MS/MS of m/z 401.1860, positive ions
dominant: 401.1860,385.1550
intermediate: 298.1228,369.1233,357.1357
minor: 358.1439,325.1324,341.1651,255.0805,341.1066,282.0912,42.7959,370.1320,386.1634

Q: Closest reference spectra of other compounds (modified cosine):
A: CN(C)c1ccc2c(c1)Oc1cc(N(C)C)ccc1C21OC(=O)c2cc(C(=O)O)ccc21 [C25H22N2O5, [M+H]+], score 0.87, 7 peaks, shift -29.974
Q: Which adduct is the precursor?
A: [M]+
Q: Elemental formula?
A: C25H25N2O3+
Q: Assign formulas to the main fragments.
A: 385.1550 C24H21N2O3+, 357.1357 C23H19NO3+, 298.1228 C21H16NO+
Q: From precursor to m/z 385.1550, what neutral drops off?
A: CH4
Q: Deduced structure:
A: CN(C)c1ccc2c(-c3ccccc3C(=O)OC)c3ccc(=[N+](C)C)cc-3oc2c1
Q: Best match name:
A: TMRM
Q: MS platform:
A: Orbitrap ID-X
Q: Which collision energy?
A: stepped or merged NCE 20/60/75
